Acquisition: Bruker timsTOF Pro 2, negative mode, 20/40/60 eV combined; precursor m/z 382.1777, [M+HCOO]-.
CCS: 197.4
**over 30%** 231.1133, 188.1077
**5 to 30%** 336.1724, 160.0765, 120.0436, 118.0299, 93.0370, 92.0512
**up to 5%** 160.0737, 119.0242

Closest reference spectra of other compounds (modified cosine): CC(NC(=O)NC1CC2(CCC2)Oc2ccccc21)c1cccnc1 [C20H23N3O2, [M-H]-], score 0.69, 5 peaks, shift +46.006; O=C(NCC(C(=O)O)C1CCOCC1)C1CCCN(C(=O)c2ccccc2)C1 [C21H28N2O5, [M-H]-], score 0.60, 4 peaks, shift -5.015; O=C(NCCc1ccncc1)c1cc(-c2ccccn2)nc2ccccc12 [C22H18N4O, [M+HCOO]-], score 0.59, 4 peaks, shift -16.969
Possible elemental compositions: C15H26F3N3S (-1.4 ppm), C20H23N3O2 (+1.4 ppm), C19H28ClNO2 (-4.0 ppm), C18H22F3N3 (+8.6 ppm); 30 CHNOPSFCl formulas within 10 ppm
Molecular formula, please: C20H23N3O2
Fragment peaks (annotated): 336.1724 C20H22N3O2-; 231.1133 C13H15N2O2-; 188.1077 C12H14NO-; 160.0765 C10H10NO-; 120.0436 C7H6NO-; 118.0299 C7H4NO-; 92.0512 C6H6N-
Please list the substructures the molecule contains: urea; benzene ring; pyridine
Which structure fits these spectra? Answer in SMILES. c1ccc2c(c1)OC1(CCC1)CC2NC(=O)NCCc1ccncc1
